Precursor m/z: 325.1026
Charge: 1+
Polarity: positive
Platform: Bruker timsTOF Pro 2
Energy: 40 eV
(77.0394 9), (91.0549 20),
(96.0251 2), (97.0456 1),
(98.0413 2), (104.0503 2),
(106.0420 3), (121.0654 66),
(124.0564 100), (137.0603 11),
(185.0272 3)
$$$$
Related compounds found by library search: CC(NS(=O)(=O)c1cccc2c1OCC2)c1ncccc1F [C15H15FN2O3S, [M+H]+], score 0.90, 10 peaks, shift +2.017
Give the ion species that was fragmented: [M+H]+
Composition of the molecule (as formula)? C15H17FN2O3S
Which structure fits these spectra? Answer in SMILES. COc1ccc(S(=O)(=O)NC(C)c2ncccc2F)c(C)c1
What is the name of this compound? N-[1-(3-fluoropyridin-2-yl)ethyl]-4-methoxy-2-methylbenzene-1-sulfonamide
